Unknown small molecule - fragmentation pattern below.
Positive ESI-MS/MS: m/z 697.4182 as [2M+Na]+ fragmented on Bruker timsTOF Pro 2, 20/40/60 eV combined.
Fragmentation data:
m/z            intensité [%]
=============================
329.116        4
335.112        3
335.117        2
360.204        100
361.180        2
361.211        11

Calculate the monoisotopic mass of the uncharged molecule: 337.2154. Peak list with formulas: 360.204 C21H27N3NaO+. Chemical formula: C21H27N3O. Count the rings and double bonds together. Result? 10. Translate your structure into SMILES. c1(CCNC(=O)N2CCC(N3CCCC3)C2)cccc2ccccc12.
